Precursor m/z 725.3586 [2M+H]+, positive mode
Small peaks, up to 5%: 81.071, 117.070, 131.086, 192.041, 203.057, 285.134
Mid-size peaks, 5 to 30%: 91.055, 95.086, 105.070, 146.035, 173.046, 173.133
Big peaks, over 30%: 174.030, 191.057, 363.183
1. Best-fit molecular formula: C21H22N4O2
2. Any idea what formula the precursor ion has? C42H45N8O4+
3. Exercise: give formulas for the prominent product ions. 363.183 C21H23N4O2+, 191.057 C8H7N4O2+, 174.030 C8H4N3O2+
4. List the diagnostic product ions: 91.055 = benzyl/tropylium
5. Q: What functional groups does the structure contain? amide; benzene ring; pyridine; pyrimidine
6. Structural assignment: O=C(NCC1CCC(c2ccccc2)CC1)c1cc2c(=O)[nH]cnc2cn1
7. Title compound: 4-oxo-N-[(4-phenylcyclohexyl)methyl]-3H,4H-pyrido[3,4-d]pyrimidine-6-carboxamide
8. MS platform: Bruker timsTOF Pro 2
9. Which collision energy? 60 eV
10. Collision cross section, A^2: 278.9
